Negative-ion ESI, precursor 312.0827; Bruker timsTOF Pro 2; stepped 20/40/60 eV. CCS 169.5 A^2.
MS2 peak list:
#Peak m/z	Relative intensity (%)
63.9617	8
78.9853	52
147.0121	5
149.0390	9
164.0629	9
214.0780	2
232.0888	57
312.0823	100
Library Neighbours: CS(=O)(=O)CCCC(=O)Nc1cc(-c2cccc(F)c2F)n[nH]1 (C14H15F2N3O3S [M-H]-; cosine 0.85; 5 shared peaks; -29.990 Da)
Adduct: [M-H]-
Neutral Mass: 313.0896
Formula: C13H16FN3O3S
Groups: amide; sulfone; benzene ring; imidazole; aryl fluoride
Smiles: CC(CS(C)(=O)=O)C(=O)Nc1nc2cc(F)ccc2n1C
Name: N-(5-fluoro-1-methyl-1H-1,3-benzodiazol-2-yl)-3-methanesulfonyl-2-methylpropanamide
